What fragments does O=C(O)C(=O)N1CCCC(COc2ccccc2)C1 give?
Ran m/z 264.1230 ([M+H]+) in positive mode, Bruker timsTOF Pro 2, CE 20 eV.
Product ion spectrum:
strong (>30%): 107.050 [C7H7O+] 124.077 [C7H10NO+] 218.119 [C13H16NO2+]
medium (5-30%): 96.082 [C6H10N+] 98.098 [C6H12N+] 133.066 [C9H9O+] 170.083 [C8H12NO3+] 175.113 [C12H15O+]
Ion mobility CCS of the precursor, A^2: 157.3
